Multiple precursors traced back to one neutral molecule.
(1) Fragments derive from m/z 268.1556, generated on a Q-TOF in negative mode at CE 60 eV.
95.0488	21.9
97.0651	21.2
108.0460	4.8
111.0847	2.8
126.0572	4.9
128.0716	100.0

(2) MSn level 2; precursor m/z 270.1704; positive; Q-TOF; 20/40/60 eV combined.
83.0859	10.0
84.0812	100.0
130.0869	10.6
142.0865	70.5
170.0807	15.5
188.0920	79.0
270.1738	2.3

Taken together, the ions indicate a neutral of 269.1629 from 268.1556 as [M-H]-; 269.1631 from 270.1704 as [M+H]+.
formula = C14H23NO4
fragments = from the [M-H]- precursor, 128.0716 C6H10NO2-; 126.0572 C6H8NO2-; 108.0460 C6H6NO-; 97.0651 C6H9O-; 95.0488 C6H7O-
smiles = O=C(O)C1CCCCN1C(=O)COC1CCCCC1
